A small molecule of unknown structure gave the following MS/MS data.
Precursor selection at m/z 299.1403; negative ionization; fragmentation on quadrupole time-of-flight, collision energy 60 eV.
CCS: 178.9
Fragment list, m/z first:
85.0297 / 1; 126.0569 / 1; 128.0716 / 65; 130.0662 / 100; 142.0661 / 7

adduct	[M-H]-
formula	C17H20N2O3
rdbe	9
smiles	Cc1cn(CC(=O)N2CCC(C)(C(=O)O)C2)c2ccccc12
